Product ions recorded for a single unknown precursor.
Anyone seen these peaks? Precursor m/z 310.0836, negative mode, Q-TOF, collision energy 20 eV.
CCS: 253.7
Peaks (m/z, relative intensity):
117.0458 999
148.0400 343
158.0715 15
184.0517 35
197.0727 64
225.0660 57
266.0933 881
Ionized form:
[M-H]-
Precursor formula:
C16H12N3O4-
Dominant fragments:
266.0933 C15H12N3O2-; 184.0517 C10H6N3O-
Chemical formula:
C16H13N3O4
2D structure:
Cc1occc1C(=O)Nc1ccccc1-n1ccc(C(=O)O)n1
